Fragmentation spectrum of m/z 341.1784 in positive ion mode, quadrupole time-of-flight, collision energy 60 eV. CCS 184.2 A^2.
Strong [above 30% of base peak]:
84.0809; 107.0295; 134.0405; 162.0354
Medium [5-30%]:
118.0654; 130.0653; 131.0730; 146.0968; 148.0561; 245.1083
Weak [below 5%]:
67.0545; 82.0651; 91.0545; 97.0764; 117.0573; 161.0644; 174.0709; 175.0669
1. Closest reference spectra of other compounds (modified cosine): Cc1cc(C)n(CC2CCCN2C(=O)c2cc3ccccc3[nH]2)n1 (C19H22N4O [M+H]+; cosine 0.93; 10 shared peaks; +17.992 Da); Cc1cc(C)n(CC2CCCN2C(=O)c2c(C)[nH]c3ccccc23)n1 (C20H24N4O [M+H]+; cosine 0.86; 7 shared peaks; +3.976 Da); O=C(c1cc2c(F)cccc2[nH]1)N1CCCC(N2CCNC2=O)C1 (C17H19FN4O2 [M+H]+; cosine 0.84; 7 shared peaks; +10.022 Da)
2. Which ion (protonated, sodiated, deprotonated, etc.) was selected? [M+H]+
3. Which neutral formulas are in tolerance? C16H22F2N4O2 (+0.1 ppm), C10H24N6O7 (+1.4 ppm), C19H21FN4O (+3.5 ppm), C15H30Cl2N2O2 (+7.9 ppm); 42 CHNOPSFCl formulas within 10 ppm
4. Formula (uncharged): C19H21FN4O
5. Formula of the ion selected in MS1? C19H22FN4O+
6. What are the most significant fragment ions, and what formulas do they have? 162.0354 C9H5FNO+, 134.0405 C8H5FN+, 84.0809 C5H10N+
7. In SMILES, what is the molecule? Cc1cc(C)n(CC2CCCN2C(=O)c2cc3cc(F)ccc3[nH]2)n1
